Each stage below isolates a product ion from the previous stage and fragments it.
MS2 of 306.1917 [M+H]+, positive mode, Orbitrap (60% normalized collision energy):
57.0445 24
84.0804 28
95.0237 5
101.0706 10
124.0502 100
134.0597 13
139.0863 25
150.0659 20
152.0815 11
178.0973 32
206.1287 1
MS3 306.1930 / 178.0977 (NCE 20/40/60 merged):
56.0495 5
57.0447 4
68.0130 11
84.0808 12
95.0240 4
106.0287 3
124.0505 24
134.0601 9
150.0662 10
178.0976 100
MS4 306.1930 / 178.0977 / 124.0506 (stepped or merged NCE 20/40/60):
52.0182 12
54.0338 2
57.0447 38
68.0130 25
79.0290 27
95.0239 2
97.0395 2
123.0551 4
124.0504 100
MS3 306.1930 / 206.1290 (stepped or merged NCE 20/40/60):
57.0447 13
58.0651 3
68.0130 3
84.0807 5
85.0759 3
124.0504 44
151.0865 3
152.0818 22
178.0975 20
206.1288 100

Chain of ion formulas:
C15H24N5O2+, minus C6H12N2O gives C9H12N3O+, minus C4H6 gives C5H6N3O+
C15H24N5O2+, minus C4H8N2O gives C11H16N3O+
- Anyone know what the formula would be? C15H23N5O2
- Structure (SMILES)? CCOc1cc(N2CCC(N3CCCNC3=O)CC2)ncn1
